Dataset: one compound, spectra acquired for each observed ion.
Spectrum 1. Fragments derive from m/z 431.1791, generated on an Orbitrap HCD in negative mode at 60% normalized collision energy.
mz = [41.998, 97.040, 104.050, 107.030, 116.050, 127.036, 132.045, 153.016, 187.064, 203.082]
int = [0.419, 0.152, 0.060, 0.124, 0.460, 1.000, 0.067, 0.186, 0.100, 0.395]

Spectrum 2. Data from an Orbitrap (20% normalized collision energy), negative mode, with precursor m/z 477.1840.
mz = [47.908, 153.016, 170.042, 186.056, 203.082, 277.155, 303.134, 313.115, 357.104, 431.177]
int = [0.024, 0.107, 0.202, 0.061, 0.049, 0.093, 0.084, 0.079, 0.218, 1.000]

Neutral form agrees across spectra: 432.1864 from 431.1791 as [M-H]-; 432.1858 from 477.1840 as [M+HCOO]-.
Formula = C23H26F2N2O4
Fragments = from the [M-H]- precursor, 203.082 C11H11N2O2-, 153.016 C8H3F2O-, 127.036 C7H5F2-, 116.050 C8H6N-, 41.998 CNO-
Class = Carboxylic acids and derivatives / Amino acids, peptides, and analogues
Name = dapt
Smiles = CC(NC(=O)Cc1cc(F)cc(F)c1)C(=O)NC(C(=O)OC(C)(C)C)c1ccccc1
